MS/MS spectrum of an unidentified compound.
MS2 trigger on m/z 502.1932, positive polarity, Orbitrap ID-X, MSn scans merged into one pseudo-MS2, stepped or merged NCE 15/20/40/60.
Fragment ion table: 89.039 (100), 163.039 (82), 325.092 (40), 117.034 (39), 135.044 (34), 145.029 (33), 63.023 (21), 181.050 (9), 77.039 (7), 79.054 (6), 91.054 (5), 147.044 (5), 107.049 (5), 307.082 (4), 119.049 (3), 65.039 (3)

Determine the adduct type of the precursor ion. [M+NH4]+. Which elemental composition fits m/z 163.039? C9H7O3+. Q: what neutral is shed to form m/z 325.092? C7H15NO4. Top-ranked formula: C22H28O12. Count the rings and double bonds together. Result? 9. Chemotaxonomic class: Phenylpropanoids and polyketides > Cinnamic acids and derivatives > Hydroxycinnamic acids and derivatives. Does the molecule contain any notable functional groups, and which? ester, lactone, phenol, alcohol, glycoside, benzene ring. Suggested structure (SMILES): CC(COC1OC(COC(=O)C=Cc2ccc(O)c(O)c2)C(O)C(O)C1O)C1(O)COC(=O)C1.
